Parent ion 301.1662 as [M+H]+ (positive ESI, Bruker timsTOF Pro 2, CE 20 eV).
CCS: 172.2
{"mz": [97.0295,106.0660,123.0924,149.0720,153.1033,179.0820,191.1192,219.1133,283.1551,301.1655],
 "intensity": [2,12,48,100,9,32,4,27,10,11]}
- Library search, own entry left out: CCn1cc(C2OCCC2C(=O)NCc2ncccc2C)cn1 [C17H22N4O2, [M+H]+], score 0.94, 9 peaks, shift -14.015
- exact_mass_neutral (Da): 300.1586
- Which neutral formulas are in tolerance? C16H20N4O2 (+1.0 ppm), C9H25N4O5P (+8.9 ppm), C16H25FO2S (+10.0 ppm); 27 CHNOPSFCl formulas within 10 ppm
- Formula: C16H20N4O2
- Main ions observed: 179.0820 C9H11N2O2+, 149.0720 C8H9N2O+, 123.0924 C7H11N2+
- Name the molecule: (2S,3S)-2-(1-methyl-1H-pyrazol-4-yl)-N-[(3-methylpyridin-2-yl)methyl]oxolane-3-carboxamide
- Inferred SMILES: Cc1cccnc1CNC(=O)C1CCOC1c1cnn(C)c1
